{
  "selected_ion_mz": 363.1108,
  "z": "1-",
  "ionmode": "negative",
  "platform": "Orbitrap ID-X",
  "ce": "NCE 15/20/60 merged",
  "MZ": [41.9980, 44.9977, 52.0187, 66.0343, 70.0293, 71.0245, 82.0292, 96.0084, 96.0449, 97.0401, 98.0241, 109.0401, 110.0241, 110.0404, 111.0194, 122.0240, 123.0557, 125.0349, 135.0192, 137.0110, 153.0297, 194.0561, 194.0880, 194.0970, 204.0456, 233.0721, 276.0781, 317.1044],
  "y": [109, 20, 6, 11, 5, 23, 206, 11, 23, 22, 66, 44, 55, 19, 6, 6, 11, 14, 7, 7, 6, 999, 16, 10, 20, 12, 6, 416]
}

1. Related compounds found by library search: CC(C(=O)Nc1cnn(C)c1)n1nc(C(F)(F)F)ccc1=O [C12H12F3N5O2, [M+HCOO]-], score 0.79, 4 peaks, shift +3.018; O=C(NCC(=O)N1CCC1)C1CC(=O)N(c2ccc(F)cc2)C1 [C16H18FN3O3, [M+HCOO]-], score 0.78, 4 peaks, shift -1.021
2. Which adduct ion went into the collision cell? [M+HCOO]-
3. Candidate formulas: C15H15FN4O3 (-0.7 ppm), C10H16ClFN8O (+2.0 ppm), C12H16F2N4O4 (-4.3 ppm); 32 CHNOPSFCl formulas within 5 ppm
4. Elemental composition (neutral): C15H15FN4O3
5. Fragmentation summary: 317.1044 C15H14FN4O3-; 110.0241 C5H4NO2-; 98.0241 C4H4NO2-; 82.0292 C4H4NO-; 41.9980 CNO-
6. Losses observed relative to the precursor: CH2O2 (formic acid from the adduct) to 317.1044
7. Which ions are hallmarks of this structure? 41.9980 = cyanate
8. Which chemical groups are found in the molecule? amide; lactam; benzene ring; aryl fluoride
9. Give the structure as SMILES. Cc1noc(CNC(=O)C2CC(=O)N(c3ccc(F)cc3)C2)n1
